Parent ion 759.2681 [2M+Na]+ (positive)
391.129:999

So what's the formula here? C18H17FN6O2. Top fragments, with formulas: 391.129 C18H17FN6NaO2+. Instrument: Bruker timsTOF Pro 2. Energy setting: 20/40/60 eV combined. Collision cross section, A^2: 260.8.
